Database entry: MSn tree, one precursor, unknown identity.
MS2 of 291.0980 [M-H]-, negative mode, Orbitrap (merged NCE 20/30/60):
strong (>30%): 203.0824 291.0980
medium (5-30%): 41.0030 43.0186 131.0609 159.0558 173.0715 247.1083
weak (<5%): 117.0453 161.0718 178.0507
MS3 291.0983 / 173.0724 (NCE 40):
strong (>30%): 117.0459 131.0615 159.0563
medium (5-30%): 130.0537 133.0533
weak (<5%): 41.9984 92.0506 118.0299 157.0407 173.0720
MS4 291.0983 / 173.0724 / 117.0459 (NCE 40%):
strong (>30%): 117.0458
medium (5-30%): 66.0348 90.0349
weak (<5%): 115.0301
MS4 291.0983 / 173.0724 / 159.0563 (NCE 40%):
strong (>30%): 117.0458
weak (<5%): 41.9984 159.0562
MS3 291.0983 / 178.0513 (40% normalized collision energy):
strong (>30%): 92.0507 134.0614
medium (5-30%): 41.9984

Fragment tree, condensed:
C14H15N2O5-, minus C4H6O4 gives C10H9N2O-, minus C3H4O gives C7H5N2-
C14H15N2O5-, minus C4H6O4 gives C10H9N2O-, minus CH2 gives C9H7N2O-
C14H15N2O5-, minus C5H7NO2 gives C9H8NO3-
{"formula": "C14H16N2O5", "smiles": "N1(C(=O)c2ccc(NC(C)=O)cc2)CCOC(C(=O)O)C1"}
